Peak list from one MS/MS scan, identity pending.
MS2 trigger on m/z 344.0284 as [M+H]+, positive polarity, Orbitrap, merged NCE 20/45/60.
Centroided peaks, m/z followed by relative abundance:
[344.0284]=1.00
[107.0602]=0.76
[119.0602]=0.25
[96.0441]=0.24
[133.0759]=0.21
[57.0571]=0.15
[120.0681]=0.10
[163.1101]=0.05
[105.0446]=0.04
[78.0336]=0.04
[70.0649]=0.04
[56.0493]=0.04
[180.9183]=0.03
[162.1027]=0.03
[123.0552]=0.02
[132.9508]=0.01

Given [M+H]+, one obtains M = 344.0284 - 1.0073 = 343.0211 Da.
Accurate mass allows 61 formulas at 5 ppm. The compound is C13H14ClN3O2S2 (-1.4 ppm, 8 rings plus double bonds).
Formulas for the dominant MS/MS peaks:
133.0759 C8H9N2+, loss of C5H6ClNO2S2
120.0681 C7H8N2+, loss of C6H7ClNO2S2
119.0602 C7H7N2+, loss of C6H8ClNO2S2
107.0602 C6H7N2+, loss of C7H8ClNO2S2
57.0571 C3H7N+, loss of C10H8ClN2O2S2
Pieces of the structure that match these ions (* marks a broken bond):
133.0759 *C1CN(c2ccccn2)C1
120.0681 *CN(C*)c1ccccn1
119.0602 *CN(C*)c1ccccn1
57.0571 *C1CN(*)C1
Pretty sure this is CN(C1CN(c2ccccn2)C1)S(=O)(=O)c1ccc(Cl)s1 - formula checks out as C13H14ClN3O2S2.
